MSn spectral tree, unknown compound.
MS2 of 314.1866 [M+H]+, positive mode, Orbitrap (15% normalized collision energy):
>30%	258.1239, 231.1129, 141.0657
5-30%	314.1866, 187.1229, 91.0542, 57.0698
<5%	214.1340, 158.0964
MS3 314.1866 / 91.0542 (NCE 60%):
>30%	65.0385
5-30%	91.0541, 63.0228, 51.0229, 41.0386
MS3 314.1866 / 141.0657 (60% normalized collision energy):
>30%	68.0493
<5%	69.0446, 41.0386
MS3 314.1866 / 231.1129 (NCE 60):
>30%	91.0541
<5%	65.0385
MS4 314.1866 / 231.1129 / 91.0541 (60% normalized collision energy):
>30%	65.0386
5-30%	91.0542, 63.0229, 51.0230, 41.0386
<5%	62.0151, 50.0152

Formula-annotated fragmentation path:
C18H24N3O2+, minus C11H17N3O2 gives C7H7+
C18H24N3O2+, minus C5H9N gives C13H15N2O2+, minus C6H8N2O2 gives C7H7+
Q: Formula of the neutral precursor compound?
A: C18H23N3O2
Q: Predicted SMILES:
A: CC(C)(C)OC(=O)N1CC2CC1C(C#N)N2Cc1ccccc1
